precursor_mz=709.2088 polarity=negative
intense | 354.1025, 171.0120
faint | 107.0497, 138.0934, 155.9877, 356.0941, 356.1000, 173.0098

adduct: [2M-H]-
formula: C16H21NO6S
rdbe: 7
smiles: COc1ccc(S(=O)(=O)CC(C)C(=O)N2CCCC2C(=O)O)cc1
instrument: Bruker timsTOF Pro 2
collision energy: 20/40/60 eV combined
ccs: 238.1
